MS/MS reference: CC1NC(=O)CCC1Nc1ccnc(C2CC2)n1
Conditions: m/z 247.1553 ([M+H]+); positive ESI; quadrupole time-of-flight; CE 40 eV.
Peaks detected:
**s >30%** 136.0874 [C7H10N3+]
**m 5-30%** 112.0761 [C6H10NO+], 119.0614 [C7H7N2+]
**w <5%** 84.0816 [C5H10N+], 180.1135, 188.1185 [C11H14N3+], 247.1567 [C13H19N4O+]
Collision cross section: 163.7
